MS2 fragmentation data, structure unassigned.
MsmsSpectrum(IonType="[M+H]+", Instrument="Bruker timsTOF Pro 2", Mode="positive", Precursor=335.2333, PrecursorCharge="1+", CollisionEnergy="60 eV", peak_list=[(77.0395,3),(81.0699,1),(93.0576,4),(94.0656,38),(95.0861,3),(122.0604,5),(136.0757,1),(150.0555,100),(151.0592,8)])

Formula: C19H30N2O3
Groups: amide; alcohol; pyridine
Smiles: Cc1cc(C)c(C(=O)NCC2(O)CCC(C(C)(C)C)CC2)c(=O)[nH]1
Name: N-[(4-tert-butyl-1-hydroxycyclohexyl)methyl]-4,6-dimethyl-2-oxo-1,2-dihydropyridine-3-carboxamide
